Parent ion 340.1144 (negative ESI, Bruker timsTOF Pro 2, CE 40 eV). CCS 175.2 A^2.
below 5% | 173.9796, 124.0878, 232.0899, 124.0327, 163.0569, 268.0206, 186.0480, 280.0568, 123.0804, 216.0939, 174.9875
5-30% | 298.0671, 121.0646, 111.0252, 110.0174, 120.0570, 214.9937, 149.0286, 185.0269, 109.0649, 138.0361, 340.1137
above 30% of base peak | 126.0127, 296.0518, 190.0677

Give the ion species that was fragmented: [M-H]-
Monoisotopic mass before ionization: 341.1209
What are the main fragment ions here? 298.0671 C12H13FN3O3S-; 296.0518 C12H11FN3O3S-; 185.0269 C8H9O3S-; 126.0127 C4H4N3S-; 124.0878 C6H10N3-; 121.0646 C8H9O-; 111.0252 C6H4FO-
m/z 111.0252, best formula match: C6H4FO-
State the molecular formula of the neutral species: C15H20FN3O3S
Q: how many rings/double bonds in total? 7
Structure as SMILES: CCc1cc(NS(=O)(=O)c2cc(F)ccc2OC(C)C)n(C)n1
